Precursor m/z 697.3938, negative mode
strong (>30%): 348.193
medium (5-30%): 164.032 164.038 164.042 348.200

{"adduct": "[2M-H]-", "neutral_mass": "349.2002", "formula": "C18H27N3O4", "name": "4-hydroxy-6-methyl-1-{2-[(3R)-3-[(morpholin-4-yl)methyl]piperidin-1-yl]-2-oxoethyl}-1,2-dihydropyridin-2-one", "smiles": "Cc1cc(O)cc(=O)n1CC(=O)N1CCCC(CN2CCOCC2)C1", "instrument": "Bruker timsTOF Pro 2", "collision_energy": "20/40/60 eV combined", "ccs": "257.0"}
